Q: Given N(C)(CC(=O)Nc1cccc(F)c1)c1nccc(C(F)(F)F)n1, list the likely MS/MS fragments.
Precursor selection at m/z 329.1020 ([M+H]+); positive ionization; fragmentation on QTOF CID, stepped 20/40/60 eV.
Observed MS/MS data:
129.0264 (3);
143.0422 (2);
149.0326 (3);
163.0481 (3);
169.0450 (6);
170.0524 (4);
190.0593 (100);
218.0541 (9)
CCS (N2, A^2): 171.7
